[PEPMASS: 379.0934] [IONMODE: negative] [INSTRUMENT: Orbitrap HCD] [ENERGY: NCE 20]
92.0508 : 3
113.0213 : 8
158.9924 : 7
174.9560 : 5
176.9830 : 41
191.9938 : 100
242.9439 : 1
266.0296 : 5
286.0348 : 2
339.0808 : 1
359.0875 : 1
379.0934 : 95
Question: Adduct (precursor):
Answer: [M-H]-
Question: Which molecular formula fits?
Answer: C18H18F2N2O3S
Question: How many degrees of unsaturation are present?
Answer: 10
Question: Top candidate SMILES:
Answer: O=C(Nc1ccccc1)C1CCN(S(=O)(=O)c2cccc(F)c2F)CC1
